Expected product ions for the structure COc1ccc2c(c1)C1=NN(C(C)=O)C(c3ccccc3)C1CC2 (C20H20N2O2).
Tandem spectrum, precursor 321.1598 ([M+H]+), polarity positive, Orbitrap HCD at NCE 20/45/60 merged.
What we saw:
abundant [above 30% of base peak]: m/z 321.1596 [C20H21N2O2+]	201.1020 [C12H13N2O+]
less abundant [5-30%]: m/z 146.0598 [C9H8NO+]	91.0539 [C7H7+]	174.0912 [C11H12NO+]	160.0755 [C10H10NO+]	279.1492 [C18H19N2O+]
low abundance [below 5%]: m/z 106.0648 [C7H8N+]	262.1224 [C18H16NO+]	176.1070 [C11H14NO+]	219.1042 [C16H13N+]	182.0744
